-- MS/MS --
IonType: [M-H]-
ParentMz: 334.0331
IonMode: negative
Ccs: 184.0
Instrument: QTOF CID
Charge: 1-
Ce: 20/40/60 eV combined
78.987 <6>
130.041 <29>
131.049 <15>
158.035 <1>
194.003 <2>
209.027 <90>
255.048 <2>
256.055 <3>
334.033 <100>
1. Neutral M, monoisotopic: 335.0398
2. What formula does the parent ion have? C14H12N3O3S2-
3. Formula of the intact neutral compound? C14H13N3O3S2
4. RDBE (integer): 10
5. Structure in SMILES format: Cc1cscc1-c1nc(-c2ccc(NS(C)(=O)=O)cc2)no1
